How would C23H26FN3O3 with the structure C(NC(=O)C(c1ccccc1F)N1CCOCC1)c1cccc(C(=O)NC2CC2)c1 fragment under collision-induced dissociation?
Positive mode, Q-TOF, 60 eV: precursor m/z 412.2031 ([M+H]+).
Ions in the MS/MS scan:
Mz 103.055 Int 22 <C8H7+>; Mz 109.045 Int 17 <C7H6F+>; Mz 123.061 Int 28;
Mz 129.070 Int 5; Mz 150.072 Int 13 <C9H9FN+>; Mz 183.061 Int 6;
Mz 194.098 Int 100 <C11H13FNO+>
CCS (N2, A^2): 197.2
